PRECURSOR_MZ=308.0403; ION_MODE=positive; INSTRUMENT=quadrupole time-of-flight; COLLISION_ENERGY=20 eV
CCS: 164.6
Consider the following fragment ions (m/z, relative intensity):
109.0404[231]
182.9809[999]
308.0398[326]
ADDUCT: [M+H]+
FORMULA: C13H14BrN3O
SMILES: Cc1ccc(Br)cc1CNC(=O)c1cnn(C)c1
